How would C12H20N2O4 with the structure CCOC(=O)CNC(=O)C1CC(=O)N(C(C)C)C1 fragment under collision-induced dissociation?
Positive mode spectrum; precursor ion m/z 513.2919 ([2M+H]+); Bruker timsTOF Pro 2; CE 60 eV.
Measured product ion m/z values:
72.082 ... 31, 84.044 ... 100, 104.071 ... 8, 112.039 ... 83, 140.033 ... 14, 140.037 ... 16, 141.067 ... 82, 158.086 ... 6, 168.064 ... 9, 168.070 ... 5, 169.062 ... 7, 183.112 ... 6, 186.076 ... 28, 186.091 ... 7, 215.103 ... 14
Ion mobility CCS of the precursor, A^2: 224.9
